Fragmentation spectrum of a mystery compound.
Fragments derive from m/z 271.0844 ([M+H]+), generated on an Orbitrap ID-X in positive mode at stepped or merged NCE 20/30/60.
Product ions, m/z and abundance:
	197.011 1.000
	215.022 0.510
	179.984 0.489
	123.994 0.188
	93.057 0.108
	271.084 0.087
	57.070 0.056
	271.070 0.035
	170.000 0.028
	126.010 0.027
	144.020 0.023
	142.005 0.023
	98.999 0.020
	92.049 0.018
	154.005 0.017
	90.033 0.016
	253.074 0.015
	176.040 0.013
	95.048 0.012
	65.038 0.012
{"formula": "C12H15ClN2O3", "groups": "carboxylic acid; urea; benzene ring; aryl chloride", "smiles": "CC(C)(C)NC(=O)Nc1ccc(Cl)c(C(=O)O)c1"}
